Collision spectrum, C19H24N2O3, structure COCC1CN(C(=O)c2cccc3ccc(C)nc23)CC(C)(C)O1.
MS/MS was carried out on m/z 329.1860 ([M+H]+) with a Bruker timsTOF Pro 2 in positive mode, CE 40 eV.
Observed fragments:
dominant: 170.0608 [C11H8NO+]. intermediate: 115.0554 / 142.0659 [C10H8N+].
